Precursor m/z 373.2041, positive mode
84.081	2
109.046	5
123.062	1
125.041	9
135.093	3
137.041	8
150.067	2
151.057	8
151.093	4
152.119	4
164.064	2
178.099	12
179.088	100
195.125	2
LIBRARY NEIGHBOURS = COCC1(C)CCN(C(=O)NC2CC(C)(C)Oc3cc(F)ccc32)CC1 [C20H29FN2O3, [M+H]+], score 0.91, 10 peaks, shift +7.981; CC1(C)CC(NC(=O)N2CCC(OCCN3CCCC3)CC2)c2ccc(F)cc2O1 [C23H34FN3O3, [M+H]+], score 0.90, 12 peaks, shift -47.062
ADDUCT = [M+H]+
NEUTRAL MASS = 372.1962
FORMULA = C20H25FN4O2
FRAGMENTS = 179.088 C11H12FO+, 151.057 C9H8FO+, 125.041 C7H6FO+
GROUPS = urea, benzene ring, piperidine, pyrazole, aryl fluoride
SMILES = CC1(C)CC(NC(=O)N2CCC(c3cn[nH]c3)CC2)c2ccc(F)cc2O1
NAME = N-(7-fluoro-2,2-dimethyl-3,4-dihydro-2H-1-benzopyran-4-yl)-4-(1H-pyrazol-4-yl)piperidine-1-carboxamide
INSTRUMENT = Bruker timsTOF Pro 2
COLLISION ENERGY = 40 eV
CCS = 195.0
